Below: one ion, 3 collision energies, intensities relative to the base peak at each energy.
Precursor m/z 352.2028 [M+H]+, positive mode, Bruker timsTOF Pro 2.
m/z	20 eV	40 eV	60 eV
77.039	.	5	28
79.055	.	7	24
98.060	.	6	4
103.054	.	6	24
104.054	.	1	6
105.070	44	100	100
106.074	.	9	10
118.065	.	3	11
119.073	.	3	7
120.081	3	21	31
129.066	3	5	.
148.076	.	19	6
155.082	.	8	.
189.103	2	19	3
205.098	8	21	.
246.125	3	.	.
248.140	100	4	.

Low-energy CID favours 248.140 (C13H18N3O2+), whereas high-energy CID favours 105.070 (C8H9+).
fragments: 248.140 C13H18N3O2+; 205.098 C11H13N2O2+; 189.103 C11H13N2O+; 148.076 C9H10NO+; 120.081 C8H10N+; 118.065 C8H8N+; 105.070 C8H9+; 103.054 C8H7+
formula: C21H25N3O2
smiles: CC(c1ccccc1)N(C)C(=O)C(=O)N1CCN(c2ccccc2)CC1
name: N-methyl-2-oxo-N-(1-phenylethyl)-2-(4-phenylpiperazin-1-yl)acetamide
